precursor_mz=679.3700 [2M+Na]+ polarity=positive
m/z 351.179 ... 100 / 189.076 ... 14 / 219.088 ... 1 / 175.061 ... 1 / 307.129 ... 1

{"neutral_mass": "328.1899", "formula": "C18H24N4O2", "precursor_ion": "C36H48N8NaO4+", "groups": "alcohol, tertiary amine, benzene ring", "smiles": "OCCN(Cc1nnc2n1CCOC2)C1CCCc2ccccc21", "instrument": "Bruker timsTOF Pro 2", "collision_energy": "60 eV", "ccs": "251.9"}
